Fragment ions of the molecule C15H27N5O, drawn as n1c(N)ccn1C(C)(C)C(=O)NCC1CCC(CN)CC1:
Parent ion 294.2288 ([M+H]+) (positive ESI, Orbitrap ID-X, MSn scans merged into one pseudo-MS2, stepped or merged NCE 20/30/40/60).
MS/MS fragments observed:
58.065 12
67.054 19
69.033 11
72.081 4
81.070 3
84.056 55
86.060 7
98.060 7
109.101 11
124.087 77
166.159 3
183.186 36
194.154 16
211.181 14
277.203 3
294.229 100
